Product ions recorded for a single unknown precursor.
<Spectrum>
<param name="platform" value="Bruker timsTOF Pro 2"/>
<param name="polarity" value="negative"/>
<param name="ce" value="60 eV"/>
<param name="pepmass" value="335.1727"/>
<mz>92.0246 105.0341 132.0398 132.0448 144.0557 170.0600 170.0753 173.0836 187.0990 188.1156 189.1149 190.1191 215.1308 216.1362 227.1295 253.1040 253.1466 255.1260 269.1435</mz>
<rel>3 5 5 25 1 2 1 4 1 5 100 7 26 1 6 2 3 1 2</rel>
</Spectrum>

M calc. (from [M+HCOO]-): 335.1727 - 44.9982 = 290.1745 Da
The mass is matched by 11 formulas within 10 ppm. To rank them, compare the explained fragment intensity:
C15H22N4O2 +0.8 ppm, 97%
C14H26O6 +5.4 ppm, 87%
C8H19FN10O +6.1 ppm, 82%
C13H27N2O3P -4.9 ppm, 81%
Unlike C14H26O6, C15H22N4O2 can explain m/z 144.0557, namely as C8H6N3-.
Top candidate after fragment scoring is C15H22N4O2 at +0.8 ppm with RDBE 7.
Observed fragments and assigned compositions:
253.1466 C15H17N4-, loss of CH6O4
215.1308 C12H15N4-, loss of C4H8O4
189.1149 C10H13N4-, loss of C6H10O4
173.0836 C9H9N4-, loss of C7H14O4
Annotation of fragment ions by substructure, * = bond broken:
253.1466 *C1CC(Nc2nccn3nc(C(C)(C)C)cc23)CC1*
189.1149 *Nc1nccn2nc(C(C)(C)C)cc12
Spectrum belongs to (1R,2S)-4-({2-tert-butylpyrazolo[1,5-a]pyrazin-4-yl}amino)cyclopentane-1,2-diol (C15H22N4O2); structure given as CC(C)(C)c1cc2c(NC3CC(O)C(O)C3)nccn2n1.
